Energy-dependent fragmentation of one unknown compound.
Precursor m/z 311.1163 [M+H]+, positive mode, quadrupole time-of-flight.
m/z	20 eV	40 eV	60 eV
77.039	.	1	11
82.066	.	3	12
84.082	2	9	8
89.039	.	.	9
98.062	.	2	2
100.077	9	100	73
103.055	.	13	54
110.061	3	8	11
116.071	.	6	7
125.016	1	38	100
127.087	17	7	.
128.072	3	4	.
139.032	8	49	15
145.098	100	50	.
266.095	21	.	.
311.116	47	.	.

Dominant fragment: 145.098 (C6H13N2O2+) at low energy, 125.016 (C7H6Cl+) at high energy.
1. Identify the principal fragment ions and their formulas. 266.095 C14H17ClNO2+; 145.098 C6H13N2O2+; 139.032 C8H8Cl+; 127.087 C6H11N2O+; 125.016 C7H6Cl+; 110.061 C6H8NO+; 103.055 C8H7+; 100.077 C5H10NO+
2. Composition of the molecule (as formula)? C15H19ClN2O3
3. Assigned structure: NC(=O)C1(O)CCCN(C(=O)CCc2ccc(Cl)cc2)C1
